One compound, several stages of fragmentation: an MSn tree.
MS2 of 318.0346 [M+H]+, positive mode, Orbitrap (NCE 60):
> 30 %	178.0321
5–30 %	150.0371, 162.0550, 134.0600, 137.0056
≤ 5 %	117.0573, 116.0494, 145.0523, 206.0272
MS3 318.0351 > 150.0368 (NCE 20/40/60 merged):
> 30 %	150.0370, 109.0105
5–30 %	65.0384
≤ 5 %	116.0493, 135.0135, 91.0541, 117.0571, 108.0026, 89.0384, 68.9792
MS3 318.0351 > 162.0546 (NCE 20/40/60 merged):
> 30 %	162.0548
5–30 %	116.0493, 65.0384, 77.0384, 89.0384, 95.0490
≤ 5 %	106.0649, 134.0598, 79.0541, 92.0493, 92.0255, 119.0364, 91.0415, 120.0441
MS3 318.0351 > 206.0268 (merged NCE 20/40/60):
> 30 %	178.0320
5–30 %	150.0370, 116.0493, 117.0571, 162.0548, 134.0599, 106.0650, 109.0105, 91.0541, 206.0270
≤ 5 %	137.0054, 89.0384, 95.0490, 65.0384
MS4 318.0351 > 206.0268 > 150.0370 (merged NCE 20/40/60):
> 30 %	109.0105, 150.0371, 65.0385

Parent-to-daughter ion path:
C16H13ClNO2S+ -(C8H5ClO2)-> C8H8NS+
C16H13ClNO2S+ -(C7H5ClS)-> C9H8NO2+
C16H13ClNO2S+ -(C6H5Cl)-> C10H8NO2S+ -(C2O2)-> C8H8NS+
1. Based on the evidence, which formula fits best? C16H12ClNO2S
2. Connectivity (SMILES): Cn1c(=O)c(Sc2ccc(Cl)cc2)c(O)c2ccccc21
